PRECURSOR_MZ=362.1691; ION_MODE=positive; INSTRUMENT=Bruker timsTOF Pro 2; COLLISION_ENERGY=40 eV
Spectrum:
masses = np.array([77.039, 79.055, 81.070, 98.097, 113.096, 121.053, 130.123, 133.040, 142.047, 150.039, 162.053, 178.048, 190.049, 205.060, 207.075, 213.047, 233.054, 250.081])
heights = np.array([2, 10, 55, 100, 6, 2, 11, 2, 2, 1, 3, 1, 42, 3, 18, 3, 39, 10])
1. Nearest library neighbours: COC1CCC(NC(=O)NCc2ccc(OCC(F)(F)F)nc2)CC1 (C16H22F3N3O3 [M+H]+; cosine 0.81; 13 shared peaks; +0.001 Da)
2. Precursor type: [M+H]+
3. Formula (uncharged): C16H22F3N3O3
4. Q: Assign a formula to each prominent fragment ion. 233.054 C9H8F3N2O2+, 207.075 C8H10F3N2O+, 190.049 C8H7F3NO+, 98.097 C6H12N+, 81.070 C6H9+
5. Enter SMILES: COC1CCCCC1NC(=O)NCc1ccnc(OCC(F)(F)F)c1
6. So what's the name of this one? 3-[(1S,2S)-2-methoxycyclohexyl]-1-{[2-(2,2,2-trifluoroethoxy)pyridin-4-yl]methyl}urea
